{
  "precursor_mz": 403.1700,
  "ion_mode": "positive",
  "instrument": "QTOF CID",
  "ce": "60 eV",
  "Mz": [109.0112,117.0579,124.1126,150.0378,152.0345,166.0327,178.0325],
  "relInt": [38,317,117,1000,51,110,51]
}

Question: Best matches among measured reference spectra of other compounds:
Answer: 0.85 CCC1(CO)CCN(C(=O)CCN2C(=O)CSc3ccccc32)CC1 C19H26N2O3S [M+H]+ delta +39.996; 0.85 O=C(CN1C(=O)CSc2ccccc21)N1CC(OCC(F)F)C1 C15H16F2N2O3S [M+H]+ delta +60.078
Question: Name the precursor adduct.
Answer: [M+H]+
Question: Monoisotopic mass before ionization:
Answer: 402.1613
Question: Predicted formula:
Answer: C21H26N2O4S
Question: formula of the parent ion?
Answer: C21H27N2O4S+
Question: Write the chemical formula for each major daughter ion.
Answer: 178.0325 C9H8NOS+; 166.0327 C8H8NOS+; 150.0378 C8H8NS+; 124.1126 C8H14N+; 117.0579 C8H7N+
Question: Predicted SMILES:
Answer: COC(=O)C1CC2CCCCC2N1C(=O)CCN1C(=O)CSc2ccccc21
